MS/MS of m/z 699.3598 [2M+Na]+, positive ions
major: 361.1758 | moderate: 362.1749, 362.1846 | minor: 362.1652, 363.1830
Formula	C18H22N6O
Instrument	Bruker timsTOF Pro 2
Collision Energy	40 eV
Ccs	264.6
